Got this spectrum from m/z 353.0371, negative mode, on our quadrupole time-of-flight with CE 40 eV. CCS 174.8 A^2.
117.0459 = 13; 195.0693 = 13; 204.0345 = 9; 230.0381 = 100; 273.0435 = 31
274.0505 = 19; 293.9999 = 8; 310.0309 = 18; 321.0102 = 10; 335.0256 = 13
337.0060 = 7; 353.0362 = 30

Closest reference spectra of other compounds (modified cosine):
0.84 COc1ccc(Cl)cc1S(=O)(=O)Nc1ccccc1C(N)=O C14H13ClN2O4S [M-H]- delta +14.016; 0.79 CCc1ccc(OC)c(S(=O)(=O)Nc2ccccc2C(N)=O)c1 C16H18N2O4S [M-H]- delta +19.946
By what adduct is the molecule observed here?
[M-H]-
Which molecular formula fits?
C15H15ClN2O4S
Which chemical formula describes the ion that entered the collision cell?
C15H14ClN2O4S-
Q: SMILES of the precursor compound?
COc1cc(C)c(Cl)cc1S(=O)(=O)Nc1ccccc1C(N)=O
